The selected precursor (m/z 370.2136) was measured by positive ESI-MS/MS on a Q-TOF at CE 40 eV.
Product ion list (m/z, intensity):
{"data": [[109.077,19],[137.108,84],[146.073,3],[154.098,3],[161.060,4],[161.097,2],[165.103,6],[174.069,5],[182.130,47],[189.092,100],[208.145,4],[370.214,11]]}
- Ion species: [M+H]+
- Formula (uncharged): C21H27N3O3
- Compound: 2-(1-ethyl-3,5-dimethyl-1H-pyrazol-4-yl)-N-[1-(5-methoxy-3-methyl-1-benzofuran-2-yl)ethyl]acetamide
- Proposed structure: CCn1nc(C)c(CC(=O)NC(C)c2oc3ccc(OC)cc3c2C)c1C
